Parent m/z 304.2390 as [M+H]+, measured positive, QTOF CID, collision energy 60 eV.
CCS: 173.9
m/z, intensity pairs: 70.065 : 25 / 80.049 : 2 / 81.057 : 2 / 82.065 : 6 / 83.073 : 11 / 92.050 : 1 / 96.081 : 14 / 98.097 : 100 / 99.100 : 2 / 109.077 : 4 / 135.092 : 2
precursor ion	C18H30N3O+
fragments	109.077 C6H9N2+, 98.097 C6H12N+, 96.081 C6H10N+, 83.073 C5H9N+, 82.065 C5H8N+, 70.065 C4H8N+
formula	C18H29N3O
smiles	C1CC(Nc2ccccc2NC(=O)CC(C)(C)C)CCN1C
